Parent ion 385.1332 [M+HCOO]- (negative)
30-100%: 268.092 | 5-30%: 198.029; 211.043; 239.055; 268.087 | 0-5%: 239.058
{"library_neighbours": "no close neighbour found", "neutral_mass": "340.1358", "formula": "C18H20N4OS", "smiles": "CCNC(=O)CN(CC)c1ncnc2sc(-c3ccccc3)cc12", "instrument": "Bruker timsTOF Pro 2", "collision_energy": "20/40/60 eV combined", "ccs": "190.1"}
